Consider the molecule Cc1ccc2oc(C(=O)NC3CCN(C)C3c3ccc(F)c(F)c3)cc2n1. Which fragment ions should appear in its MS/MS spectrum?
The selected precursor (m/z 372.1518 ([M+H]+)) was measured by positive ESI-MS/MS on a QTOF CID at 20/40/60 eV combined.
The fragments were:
mz <- c(127.0358, 133.0466, 148.0762, 153.0499, 160.0399, 194.0780, 196.0937, 301.1150, 329.1093, 372.1528)
intensity <- c(0.09, 0.06, 0.10, 0.07, 0.23, 0.08, 0.40, 0.14, 0.08, 1.00)
CCS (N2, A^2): 193.0
